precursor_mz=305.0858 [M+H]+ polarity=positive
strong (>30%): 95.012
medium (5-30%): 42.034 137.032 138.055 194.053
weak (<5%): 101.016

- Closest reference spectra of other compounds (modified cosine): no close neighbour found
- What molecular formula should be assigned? C11H11F3N4O3
- Elemental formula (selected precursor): C11H12F3N4O3+
- Major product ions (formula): 194.053 C6H7F3N3O+, 138.055 C7H8NO2+, 95.012 C5H3O2+
- Suggested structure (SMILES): Cn1c(C(F)(F)F)nn(CCNC(=O)c2ccco2)c1=O
- MS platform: Orbitrap ID-X
- Energy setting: NCE 60%
